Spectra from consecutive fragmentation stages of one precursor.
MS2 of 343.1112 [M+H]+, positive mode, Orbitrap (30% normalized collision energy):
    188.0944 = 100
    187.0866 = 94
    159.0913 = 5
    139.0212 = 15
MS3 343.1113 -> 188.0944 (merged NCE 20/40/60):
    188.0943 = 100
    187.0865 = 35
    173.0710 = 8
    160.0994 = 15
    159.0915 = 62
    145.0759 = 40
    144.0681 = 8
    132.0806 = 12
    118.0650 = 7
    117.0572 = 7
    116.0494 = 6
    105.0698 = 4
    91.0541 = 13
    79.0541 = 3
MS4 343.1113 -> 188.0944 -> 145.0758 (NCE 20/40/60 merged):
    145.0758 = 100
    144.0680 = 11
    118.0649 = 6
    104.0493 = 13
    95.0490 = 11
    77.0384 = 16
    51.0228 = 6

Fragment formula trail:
C18H19N2O3S+ -(C7H7O2S)-> C11H12N2O+ -(C2H3O)-> C9H9N2+
{"formula": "C18H18N2O3S", "smiles": "Cc1ccc(S(=O)(=O)Cc2nc3cc(C)c(C)cc3[nH]c2=O)cc1"}
